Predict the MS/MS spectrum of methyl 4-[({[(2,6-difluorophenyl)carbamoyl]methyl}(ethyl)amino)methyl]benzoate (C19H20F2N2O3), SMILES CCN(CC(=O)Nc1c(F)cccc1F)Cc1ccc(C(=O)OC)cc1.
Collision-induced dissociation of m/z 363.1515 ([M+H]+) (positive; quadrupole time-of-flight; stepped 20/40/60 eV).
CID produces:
- high, 30-100%: 121.0651 [C8H9O+]	149.0601 [C9H9O2+]	206.1180 [C12H16NO2+]	363.1521 [C19H21F2N2O3+]
- mid, 5-30%: 77.0382 [C6H5+]	91.0544 [C7H7+]
- low, 0-5%: 118.0416 [C8H6O+]	213.0837 [C10H11F2N2O+]
Ion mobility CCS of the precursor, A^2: 185.1
